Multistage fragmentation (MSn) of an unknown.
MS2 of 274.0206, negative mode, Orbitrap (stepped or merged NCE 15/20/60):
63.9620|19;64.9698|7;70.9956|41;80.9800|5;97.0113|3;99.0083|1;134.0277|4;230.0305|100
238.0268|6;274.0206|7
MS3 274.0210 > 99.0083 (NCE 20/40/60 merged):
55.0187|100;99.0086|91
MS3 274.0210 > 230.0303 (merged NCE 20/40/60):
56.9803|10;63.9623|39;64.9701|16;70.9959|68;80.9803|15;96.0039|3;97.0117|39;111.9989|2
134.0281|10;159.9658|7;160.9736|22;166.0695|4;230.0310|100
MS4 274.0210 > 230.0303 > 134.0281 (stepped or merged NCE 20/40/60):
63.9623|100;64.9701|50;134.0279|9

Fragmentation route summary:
C10H12NO4S2- -(CO2)-> C9H12NO2S2- -(C5H4S)-> C4H8NO2S-
How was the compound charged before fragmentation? [M-H]-. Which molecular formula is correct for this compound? C10H13NO4S2. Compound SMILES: Cc1cc(S(=O)(=O)N2CCCC2)sc1C(=O)O.
